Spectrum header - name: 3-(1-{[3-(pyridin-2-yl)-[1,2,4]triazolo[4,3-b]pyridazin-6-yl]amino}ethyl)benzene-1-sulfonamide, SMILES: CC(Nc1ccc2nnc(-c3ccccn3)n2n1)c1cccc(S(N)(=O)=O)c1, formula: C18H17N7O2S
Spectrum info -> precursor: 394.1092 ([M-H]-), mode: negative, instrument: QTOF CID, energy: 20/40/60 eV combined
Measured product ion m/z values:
79.9807 ... 7 H2NO2S- | 89.0149 ... 4 | 133.0770 ... 2 | 141.0460 ... 10 |
156.0124 ... 3 C6H6NO2S- | 168.0573 ... 5 | 196.0636 ... 75 C10H6N5- | 197.0403 ... 9 |
299.1058 ... 4 C17H11N6- | 394.1100 ... 100 C18H16N7O2S-
Collision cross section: 187.4
